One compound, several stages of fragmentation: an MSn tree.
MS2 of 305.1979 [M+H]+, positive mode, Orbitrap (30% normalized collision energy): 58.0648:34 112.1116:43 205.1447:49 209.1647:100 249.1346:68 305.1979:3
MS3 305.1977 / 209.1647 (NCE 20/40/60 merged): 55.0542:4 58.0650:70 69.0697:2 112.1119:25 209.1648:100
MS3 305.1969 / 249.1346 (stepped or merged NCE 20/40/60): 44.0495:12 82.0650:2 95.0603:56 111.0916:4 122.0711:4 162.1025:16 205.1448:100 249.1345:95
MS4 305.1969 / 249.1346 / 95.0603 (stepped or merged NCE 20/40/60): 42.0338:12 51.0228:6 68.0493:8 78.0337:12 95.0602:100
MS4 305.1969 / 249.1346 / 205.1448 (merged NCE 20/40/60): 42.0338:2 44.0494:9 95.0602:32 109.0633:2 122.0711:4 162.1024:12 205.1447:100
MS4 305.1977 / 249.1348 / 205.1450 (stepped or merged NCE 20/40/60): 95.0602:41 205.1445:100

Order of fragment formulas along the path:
C16H25N4O2+, minus C4H4N2O gives C12H21N2O+
C16H25N4O2+, minus C4H8 gives C12H17N4O2+, minus C7H10N2O2 gives C5H7N2+
C16H25N4O2+, minus C4H8 gives C12H17N4O2+, minus CO2 gives C11H17N4+
C16H25N4O2+, minus C4H8 gives C12H17N4O2+, minus CO2 gives C11H17N4+
{"formula": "C16H24N4O2", "smiles": "CN1CC(CN2CCCC(COc3ncccn3)C2)CC1=O"}
